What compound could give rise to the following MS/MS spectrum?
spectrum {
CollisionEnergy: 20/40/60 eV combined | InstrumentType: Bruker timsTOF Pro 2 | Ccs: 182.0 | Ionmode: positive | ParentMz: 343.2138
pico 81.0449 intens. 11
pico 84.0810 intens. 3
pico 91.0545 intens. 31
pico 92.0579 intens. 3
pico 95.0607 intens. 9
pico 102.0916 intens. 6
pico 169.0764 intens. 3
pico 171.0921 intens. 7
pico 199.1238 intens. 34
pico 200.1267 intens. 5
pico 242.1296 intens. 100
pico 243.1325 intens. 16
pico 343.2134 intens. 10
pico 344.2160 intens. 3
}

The [M+H]+ assignment implies a neutral mass of 343.2138 - 1.0073 = 342.2065 Da.
With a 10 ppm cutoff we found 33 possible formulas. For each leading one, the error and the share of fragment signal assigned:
C19H26N4O2 +2.8 ppm, 92%
C9H24F2N10O2 +3.9 ppm, 69%
C12H23FN10O +7.3 ppm, 84%
Result: C19H26N4O2 explains the most MS/MS signal at +2.8 ppm, RDBE 9.
Here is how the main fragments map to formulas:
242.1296 C14H16N3O+, loss of C5H11NO
199.1238 C13H15N2+, loss of C6H12N2O2
102.0916 C5H12NO+, loss of C14H15N3O
95.0607 C5H7N2+, loss of C14H20N2O2
91.0545 C7H7+, loss of C12H20N4O2; benzyl/tropylium
81.0449 C4H5N2+, loss of C15H22N2O2
Annotation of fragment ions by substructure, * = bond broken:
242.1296 *C(=O)NCc1nccn1CCCc1ccccc1
199.1238 *Cc1nccn1CCCc1ccccc1
102.0916 *N1CCCC(O)C1
91.0545 *Cc1ccccc1
Formula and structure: C19H26N4O2; O=C(NCc1nccn1CCCc1ccccc1)N1CCCC(O)C1
